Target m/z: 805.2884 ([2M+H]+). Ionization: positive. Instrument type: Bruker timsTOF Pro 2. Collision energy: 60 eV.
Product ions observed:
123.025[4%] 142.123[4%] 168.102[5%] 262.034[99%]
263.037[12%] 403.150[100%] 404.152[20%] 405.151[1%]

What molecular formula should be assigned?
C21H23FN2O3S
Fragmentation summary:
168.102 C9H14NO2+; 142.123 C8H16NO+; 123.025 C7H4FO+
From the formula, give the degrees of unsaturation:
11
Candidate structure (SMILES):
Cc1cc(NC(=O)c2cccc(F)c2)sc1C(=O)N1CC(C2CCOCC2)C1
